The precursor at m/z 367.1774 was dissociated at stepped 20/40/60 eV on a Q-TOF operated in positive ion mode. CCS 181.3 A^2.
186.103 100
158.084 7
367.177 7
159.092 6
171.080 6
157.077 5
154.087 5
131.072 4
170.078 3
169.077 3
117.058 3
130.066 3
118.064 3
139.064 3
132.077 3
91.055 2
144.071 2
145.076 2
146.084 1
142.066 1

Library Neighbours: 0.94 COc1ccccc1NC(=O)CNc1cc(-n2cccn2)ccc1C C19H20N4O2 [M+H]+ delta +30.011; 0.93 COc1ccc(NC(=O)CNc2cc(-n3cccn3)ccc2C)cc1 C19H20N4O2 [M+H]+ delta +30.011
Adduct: [M+H]+
Formula: C20H22N4O3
Fragments: 186.103 C11H12N3+, 169.077 C11H9N2+, 159.092 C10H11N2+, 158.084 C10H10N2+, 157.077 C10H9N2+, 154.087 C8H12NO2+, 130.066 C9H8N+, 117.058 C8H7N+
Rdbe: 12
Smiles: COc1ccc(OC)c(NC(=O)CNc2cc(-n3cccn3)ccc2C)c1
